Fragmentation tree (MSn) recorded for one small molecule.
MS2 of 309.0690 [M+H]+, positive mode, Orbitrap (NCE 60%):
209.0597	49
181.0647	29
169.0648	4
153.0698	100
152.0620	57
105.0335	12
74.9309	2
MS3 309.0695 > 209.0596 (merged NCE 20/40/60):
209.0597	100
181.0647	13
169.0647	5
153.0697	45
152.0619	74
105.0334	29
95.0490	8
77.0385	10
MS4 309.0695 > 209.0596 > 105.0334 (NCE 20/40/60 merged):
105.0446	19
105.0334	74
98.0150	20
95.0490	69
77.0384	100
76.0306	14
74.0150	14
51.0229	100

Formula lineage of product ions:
C17H13N2O2S+ -(C3H4N2S)-> C14H9O2+ -(C7H4O)-> C7H5O+
Q: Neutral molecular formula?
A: C17H12N2O2S
Q: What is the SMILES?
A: c1(C(=O)c2ccc(C(=O)Nc3nccs3)cc2)ccccc1
